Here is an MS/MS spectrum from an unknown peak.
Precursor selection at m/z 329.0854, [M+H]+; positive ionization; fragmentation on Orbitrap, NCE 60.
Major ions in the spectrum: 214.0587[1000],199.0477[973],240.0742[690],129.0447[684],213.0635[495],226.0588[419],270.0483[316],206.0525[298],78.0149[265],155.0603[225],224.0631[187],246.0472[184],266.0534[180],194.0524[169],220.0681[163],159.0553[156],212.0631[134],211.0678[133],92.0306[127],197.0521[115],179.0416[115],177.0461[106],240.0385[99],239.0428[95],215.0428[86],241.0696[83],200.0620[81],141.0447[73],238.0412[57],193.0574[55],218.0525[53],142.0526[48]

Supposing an [M+H]+ ion, M works out to 329.0854 - 1.0073 = 328.0781 Da.
Within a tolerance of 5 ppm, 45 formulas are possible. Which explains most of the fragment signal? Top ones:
C13H11F3N4O3 -0.6 ppm, 96%
C8H17FN6O3S2 -1.9 ppm, 84%
C14H15F2N2O3P -2.2 ppm, 82%
C16H10F2N4O2 +2.9 ppm, 77%
C10H12N6O7 +4.2 ppm, 82%
C13H11F3N4O3 is favoured by the fragmentation data (-0.6 ppm; RDBE 9).
What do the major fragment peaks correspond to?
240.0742 C11H9F3N3+, loss of C2H3NO3
226.0588 C10H7F3N3+, loss of C3H5NO3
214.0587 C9H7F3N3+, loss of C4H5NO3
199.0477 C9H6F3N2+, loss of C4H6N2O3
129.0447 C8H5N2+, loss of C5H7F3N2O3
Substructure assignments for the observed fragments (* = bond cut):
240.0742 *CC(*)Nc1nc(C(F)(F)F)nc2ccccc12
226.0588 *C(*)Nc1nc(C(F)(F)F)nc2ccccc12
214.0587 *Nc1nc(C(F)(F)F)nc2ccccc12
199.0477 *c1nc(C(F)(F)F)nc2ccccc12
Match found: C13H11F3N4O3 / FC(F)(F)c1nc(NC(CC(N)=O)C(=O)O)c2ccccc2n1
